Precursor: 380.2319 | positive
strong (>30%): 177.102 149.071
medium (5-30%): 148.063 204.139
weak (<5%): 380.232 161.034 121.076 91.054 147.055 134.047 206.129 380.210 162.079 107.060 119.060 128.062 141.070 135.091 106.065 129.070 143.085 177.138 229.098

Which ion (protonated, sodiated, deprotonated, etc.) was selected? [M+H]+. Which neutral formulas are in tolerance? C17H34ClN3O4 (+2.2 ppm), C23H29N3O2 (-3.6 ppm), C11H26F5N9 (+3.9 ppm); 17 CHNOPSFCl formulas within 5 ppm. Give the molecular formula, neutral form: C23H29N3O2. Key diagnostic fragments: 91.054 = benzyl/tropylium. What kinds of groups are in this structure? aniline nitrogen, urea, benzene ring. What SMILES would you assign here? CCN(C)c1ccccc1NC(=O)N1CC2(CCOCC2)C1c1ccccc1. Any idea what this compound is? N-{2-[ethyl(methyl)amino]phenyl}-1-phenyl-7-oxa-2-azaspiro[3.5]nonane-2-carboxamide. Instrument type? Orbitrap ID-X. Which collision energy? NCE 20/30/60 merged.
